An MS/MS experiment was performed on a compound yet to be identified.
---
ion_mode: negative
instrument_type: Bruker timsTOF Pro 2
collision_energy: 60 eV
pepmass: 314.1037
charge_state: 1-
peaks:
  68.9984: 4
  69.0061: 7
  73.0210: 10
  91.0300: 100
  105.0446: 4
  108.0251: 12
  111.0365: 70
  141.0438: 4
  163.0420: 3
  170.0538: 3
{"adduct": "[M-H]-", "formula": "C13H13F4N5", "smiles": "Fc1cccc(NCc2nnc3n2CC(C(F)(F)F)CC3)n1", "name": "6-fluoro-N-{[6-(trifluoromethyl)-5H,6H,7H,8H-[1,2,4]triazolo[4,3-a]pyridin-3-yl]methyl}pyridin-2-amine"}
